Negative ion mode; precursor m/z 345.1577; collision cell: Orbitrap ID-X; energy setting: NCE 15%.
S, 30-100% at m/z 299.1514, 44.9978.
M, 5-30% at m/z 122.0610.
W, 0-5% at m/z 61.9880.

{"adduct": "[M+HCOO]-", "neutral_mass": "300.1586", "precursor_ion": "C17H21N4O4-", "fragments": "299.1514 C16H19N4O2-, 122.0610 C7H8NO-", "neutral_losses": "CH2O2 (formic acid from the adduct) to 299.1514", "formula": "C16H20N4O2", "rdbe": "9", "groups": "methoxy, urea, benzene ring, pyrazole", "smiles": "c1(NC(=O)NC2CCCc3nn(C)cc32)cccc(OC)c1"}
